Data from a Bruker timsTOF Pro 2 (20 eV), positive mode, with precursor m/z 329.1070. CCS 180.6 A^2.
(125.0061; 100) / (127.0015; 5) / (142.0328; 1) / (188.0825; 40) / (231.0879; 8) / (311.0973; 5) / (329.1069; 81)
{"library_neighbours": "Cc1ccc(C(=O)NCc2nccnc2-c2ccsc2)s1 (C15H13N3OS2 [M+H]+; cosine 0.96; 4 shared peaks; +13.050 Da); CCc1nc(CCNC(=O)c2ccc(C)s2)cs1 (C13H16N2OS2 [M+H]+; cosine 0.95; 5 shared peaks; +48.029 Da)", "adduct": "[M+H]+", "neutral_mass": "328.0994", "formula": "C16H16N4O2S", "smiles": "COc1ccc(-c2nc(CNC(=O)c3ccc(C)s3)n[nH]2)cc1", "name": "N-{[5-(4-methoxyphenyl)-1H-1,2,4-triazol-3-yl]methyl}-5-methylthiophene-2-carboxamide"}
